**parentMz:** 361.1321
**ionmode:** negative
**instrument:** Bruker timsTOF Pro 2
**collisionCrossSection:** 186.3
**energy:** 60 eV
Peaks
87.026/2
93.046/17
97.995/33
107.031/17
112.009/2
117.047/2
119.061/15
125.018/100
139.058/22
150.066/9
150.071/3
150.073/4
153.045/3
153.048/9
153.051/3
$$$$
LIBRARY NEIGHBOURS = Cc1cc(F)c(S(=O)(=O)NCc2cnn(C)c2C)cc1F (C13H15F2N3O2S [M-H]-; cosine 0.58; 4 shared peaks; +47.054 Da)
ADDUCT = [M-H]-
FORMULA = C15H21F3N4OS
FRAGMENTS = 125.018 C5H5N2S-, 119.061 C7H7N2-, 93.046 C5H5N2-
GROUPS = tertiary amine, urea, pyrrolidine, thiazole, trifluoromethyl
SMILES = O=C(NCC1CCN(CC(F)(F)F)C1)Nc1nc(C2CCC2)cs1
NAME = 1-(4-cyclobutyl-1,3-thiazol-2-yl)-3-{[1-(2,2,2-trifluoroethyl)pyrrolidin-3-yl]methyl}urea
